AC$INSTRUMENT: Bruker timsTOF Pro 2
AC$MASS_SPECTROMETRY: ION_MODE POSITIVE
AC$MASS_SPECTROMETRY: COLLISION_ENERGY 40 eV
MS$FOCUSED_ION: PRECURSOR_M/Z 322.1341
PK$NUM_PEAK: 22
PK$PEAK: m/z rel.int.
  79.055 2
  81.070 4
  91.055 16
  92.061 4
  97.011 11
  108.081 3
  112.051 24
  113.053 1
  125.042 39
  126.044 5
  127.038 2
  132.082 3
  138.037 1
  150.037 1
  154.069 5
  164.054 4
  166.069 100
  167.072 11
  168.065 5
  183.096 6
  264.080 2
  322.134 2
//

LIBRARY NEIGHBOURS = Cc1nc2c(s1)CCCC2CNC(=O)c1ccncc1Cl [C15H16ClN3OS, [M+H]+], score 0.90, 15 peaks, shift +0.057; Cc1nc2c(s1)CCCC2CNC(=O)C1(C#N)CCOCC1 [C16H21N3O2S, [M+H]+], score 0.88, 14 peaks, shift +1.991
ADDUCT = [M+H]+
FORMULA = C14H19N5O2S
PRECURSOR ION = C14H20N5O2S+
SMILES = Cc1nc2c(s1)CCCC2CNC(=O)Cn1ncn(C)c1=O
